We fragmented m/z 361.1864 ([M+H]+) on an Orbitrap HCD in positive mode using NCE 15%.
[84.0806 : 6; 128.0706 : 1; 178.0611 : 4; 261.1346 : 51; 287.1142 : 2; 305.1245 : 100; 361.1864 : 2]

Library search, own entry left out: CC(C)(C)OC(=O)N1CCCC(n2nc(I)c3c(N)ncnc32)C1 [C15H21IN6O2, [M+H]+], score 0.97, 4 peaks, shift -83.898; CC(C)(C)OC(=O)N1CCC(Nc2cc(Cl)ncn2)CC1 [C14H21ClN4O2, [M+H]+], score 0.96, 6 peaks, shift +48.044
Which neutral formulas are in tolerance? C14H28F3N2O3P (+0.4 ppm), C14H29FO9 (-1.2 ppm), C18H24N4O4 (-1.8 ppm); 30 CHNOPSFCl formulas within 5 ppm
Best-fit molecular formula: C18H24N4O4
Fragmentation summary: 305.1245 C14H17N4O4+; 261.1346 C13H17N4O2+; 178.0611 C8H8N3O2+; 84.0806 C5H10N+
Key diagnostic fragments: 84.0806 = tetrahydropyridinium (piperidine type)
Compound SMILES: CC(C)(C)OC(=O)N1CCC(OCc2nc(-c3ccncc3)no2)CC1
